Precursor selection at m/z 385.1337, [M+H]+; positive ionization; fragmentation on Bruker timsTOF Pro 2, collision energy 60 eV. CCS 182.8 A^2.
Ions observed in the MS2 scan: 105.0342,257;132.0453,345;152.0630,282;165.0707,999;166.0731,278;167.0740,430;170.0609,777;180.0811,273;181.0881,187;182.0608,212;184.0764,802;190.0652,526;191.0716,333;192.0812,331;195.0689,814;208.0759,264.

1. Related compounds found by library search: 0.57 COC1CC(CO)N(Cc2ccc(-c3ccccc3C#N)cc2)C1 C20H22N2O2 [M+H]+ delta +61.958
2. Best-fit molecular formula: C19H20N4O3S
3. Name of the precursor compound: 3-(ethylsulfamoyl)-N-{3-[(1H-imidazol-1-yl)methyl]phenyl}benzamide
4. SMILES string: CCNS(=O)(=O)c1cccc(C(=O)Nc2cccc(Cn3ccnc3)c2)c1
